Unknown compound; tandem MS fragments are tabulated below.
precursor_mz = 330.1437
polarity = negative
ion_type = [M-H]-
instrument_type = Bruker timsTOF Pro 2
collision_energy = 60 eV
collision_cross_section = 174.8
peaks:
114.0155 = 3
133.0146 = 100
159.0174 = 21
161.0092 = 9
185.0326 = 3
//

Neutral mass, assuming [M-H]-: 330.1437 + 1.0073 = 331.1510 Da.
Mass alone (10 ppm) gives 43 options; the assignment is C15H20F3N3O2, error +0.6 ppm, RDBE 6.
Candidate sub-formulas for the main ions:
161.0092 C6H2F3NO-, loss of C9H17N2O
159.0174 C6H2F3N2-, loss of C9H17NO2
133.0146 C5H2F3N-, loss of C10H17N2O2
114.0155 C5H2F2N-, loss of C10H17FN2O2
Substructures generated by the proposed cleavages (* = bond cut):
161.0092 *C(=O)c1c[nH]c(C(F)(F)F)c1
133.0146 *c1c[nH]c(C(F)(F)F)c1
Hence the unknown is C(=O)(c1c[nH]c(C(F)(F)F)c1)N1CCCNC(=O)C1CC(C)C, corresponding to C15H20F3N3O2.
